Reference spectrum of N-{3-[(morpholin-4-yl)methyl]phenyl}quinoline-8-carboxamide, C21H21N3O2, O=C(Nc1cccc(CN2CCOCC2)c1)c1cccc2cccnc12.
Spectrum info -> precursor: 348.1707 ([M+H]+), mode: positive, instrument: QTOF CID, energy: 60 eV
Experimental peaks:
strong (>30%): 128.0497 [C9H6N+] 156.0448 [C10H6NO+] 218.0931
medium (5-30%): 101.0387 [C8H5+] 204.0806 216.0802 217.0878 242.0841 [C17H10N2+] 243.0913 [C17H11N2+] 245.0713 [C16H9N2O+] 246.0772 [C16H10N2O+] 259.0860 [C17H11N2O+] 261.1023 [C17H13N2O+]
weak (<5%): 77.0382 [C6H5+] 231.0921 [C16H11N2+] 260.0927 [C17H12N2O+]
Collision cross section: 188.0
